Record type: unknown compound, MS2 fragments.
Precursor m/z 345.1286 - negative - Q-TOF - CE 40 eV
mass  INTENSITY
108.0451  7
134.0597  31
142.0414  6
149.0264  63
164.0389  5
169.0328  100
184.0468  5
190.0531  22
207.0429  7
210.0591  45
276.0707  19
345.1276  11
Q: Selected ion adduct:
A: [M-H]-
Q: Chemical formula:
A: C16H16F2N6O
Q: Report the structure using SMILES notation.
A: Oc1cccc(N2CCN(c3ccc4nnc(C(F)F)n4n3)CC2)c1
Q: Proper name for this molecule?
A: 3-{4-[3-(difluoromethyl)-[1,2,4]triazolo[4,3-b]pyridazin-6-yl]piperazin-1-yl}phenol
